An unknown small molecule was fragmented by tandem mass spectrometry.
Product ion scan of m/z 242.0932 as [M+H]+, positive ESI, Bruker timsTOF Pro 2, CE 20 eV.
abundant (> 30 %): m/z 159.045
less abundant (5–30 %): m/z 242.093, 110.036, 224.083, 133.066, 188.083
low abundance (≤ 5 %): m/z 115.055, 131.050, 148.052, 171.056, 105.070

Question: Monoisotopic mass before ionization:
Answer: 241.0851
Question: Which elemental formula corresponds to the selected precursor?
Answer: C13H12N3O2+
Question: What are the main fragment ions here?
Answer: 224.083 C13H10N3O+; 159.045 C10H7O2+; 133.066 C9H9O+; 131.050 C9H7O+; 115.055 C9H7+; 110.036 C4H4N3O+
Question: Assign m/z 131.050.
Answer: C9H7O+
Question: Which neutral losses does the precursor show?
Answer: H2O (water) to 224.083
Question: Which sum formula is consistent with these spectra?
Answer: C13H11N3O2
Question: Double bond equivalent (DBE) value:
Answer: 10
Question: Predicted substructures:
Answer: amide, benzene ring, pyrazole
Question: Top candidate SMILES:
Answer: O=C(Nc1cc[nH]n1)C1=Cc2ccccc2OC1
